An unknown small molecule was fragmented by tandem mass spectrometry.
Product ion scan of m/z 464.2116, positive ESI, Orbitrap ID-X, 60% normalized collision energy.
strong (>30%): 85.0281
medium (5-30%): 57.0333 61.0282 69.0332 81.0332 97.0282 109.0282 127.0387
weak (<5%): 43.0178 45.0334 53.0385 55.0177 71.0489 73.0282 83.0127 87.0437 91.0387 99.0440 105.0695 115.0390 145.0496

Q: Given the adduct [M+NH4]+, what is the neutral mass? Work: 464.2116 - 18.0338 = 446.1778 Da.
5 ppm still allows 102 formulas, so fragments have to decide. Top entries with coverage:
C19H25F3N4O5 +0.2 ppm, 100%
C17H22N10O5 +0.7 ppm, 100%
C20H30O11 -2.3 ppm, 100%
Tied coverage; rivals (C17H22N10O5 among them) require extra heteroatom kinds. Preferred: C20H30O11, -2.3 ppm, RDBE 6.
Sub-formulas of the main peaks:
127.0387 C6H7O3+, loss of C14H27NO8
109.0282 C6H5O2+, loss of C14H29NO9
97.0282 C5H5O2+, loss of C15H29NO9
85.0281 C4H5O2+, loss of C16H29NO9
81.0332 C5H5O+, loss of C15H29NO10
69.0332 C4H5O+, loss of C16H29NO10
61.0282 C2H5O2+, loss of C18H29NO9
Assign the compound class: Organic oxygen compounds > Organooxygen compounds > Carbohydrates and carbohydrate conjugates
Top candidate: Phenethyl sophoroside, C20H30O11, SMILES OCC1OC(OC2C(OCCc3ccccc3)OC(CO)C(O)C2O)C(O)C(O)C1O
